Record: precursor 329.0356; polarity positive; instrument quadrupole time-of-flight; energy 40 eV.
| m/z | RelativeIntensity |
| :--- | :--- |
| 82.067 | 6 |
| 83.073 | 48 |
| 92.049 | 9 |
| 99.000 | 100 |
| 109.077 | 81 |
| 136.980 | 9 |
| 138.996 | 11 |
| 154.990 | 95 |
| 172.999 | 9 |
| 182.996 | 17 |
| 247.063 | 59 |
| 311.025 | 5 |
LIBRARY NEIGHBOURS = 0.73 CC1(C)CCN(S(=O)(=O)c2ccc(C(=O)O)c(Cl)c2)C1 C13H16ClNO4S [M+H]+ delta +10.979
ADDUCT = [M+H]+
FORMULA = C13H13ClN2O4S
FRAGMENTS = 154.990 C7H4ClO2+; 138.996 C5H3N2OS+; 136.980 C7H2ClO+; 109.077 C6H9N2+; 83.073 C5H9N+
SMILES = N#CC1CCN(S(=O)(=O)c2ccc(C(=O)O)c(Cl)c2)CC1
